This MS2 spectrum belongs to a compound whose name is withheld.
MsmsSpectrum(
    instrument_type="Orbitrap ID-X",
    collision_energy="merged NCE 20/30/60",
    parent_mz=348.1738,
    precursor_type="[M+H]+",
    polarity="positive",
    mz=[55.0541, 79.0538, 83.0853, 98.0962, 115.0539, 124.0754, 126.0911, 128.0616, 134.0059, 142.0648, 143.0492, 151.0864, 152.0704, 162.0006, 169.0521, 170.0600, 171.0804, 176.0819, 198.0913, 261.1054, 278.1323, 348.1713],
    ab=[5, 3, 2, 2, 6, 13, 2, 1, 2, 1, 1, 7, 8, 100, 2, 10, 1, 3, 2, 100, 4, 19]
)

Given [M+H]+, one obtains M = 348.1738 - 1.0073 = 347.1665 Da.
At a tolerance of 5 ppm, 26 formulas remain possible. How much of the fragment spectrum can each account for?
C10H21N9O5 -0.1 ppm, 89%
C18H25N3O2S -0.6 ppm, 100%
C12H24F3N3O5 -0.8 ppm, 78%
C11H28ClFN5O2P +3.5 ppm, 81%
Alternative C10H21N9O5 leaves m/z 170.0600 unexplained; C18H25N3O2S annotates it as C11H8NO+.
Note: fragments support C18H25N3O2S best. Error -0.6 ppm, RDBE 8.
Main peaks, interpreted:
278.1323 C14H20N3OS+, loss of C4H6O
261.1054 C14H17N2OS+, loss of C4H9NO
170.0600 C11H8NO+, loss of C7H18N2OS
162.0006 C8H4NOS+, loss of C10H22N2O
124.0754 C7H10NO+, loss of C11H16N2OS
79.0538 C6H7+, loss of C12H19N3O2S
55.0541 C4H7+, loss of C14H19N3O2S
Formula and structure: C18H25N3O2S; c1cc(NC(=S)NC(=O)C(C)C)ccc1C(=O)N1CCCCCC1
